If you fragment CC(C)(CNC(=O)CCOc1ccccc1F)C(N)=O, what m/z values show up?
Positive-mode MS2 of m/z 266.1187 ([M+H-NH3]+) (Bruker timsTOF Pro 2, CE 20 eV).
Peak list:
72.0810(0.856)
125.0396(0.099)
126.0918(0.117)
167.0504(0.325)
196.0772(0.065)
238.1240(1.000)
266.1186(0.195)
CCS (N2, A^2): 157.0
